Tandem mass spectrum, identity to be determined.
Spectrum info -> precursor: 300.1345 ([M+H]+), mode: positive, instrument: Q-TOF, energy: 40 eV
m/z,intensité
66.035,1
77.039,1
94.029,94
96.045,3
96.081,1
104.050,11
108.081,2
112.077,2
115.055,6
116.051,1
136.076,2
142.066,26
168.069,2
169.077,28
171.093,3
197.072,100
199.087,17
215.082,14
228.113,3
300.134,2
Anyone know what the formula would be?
C16H17N3O3
2D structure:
Cc1nc(-c2ccccc2)ncc1C(=O)N(C)C(C)C(=O)O
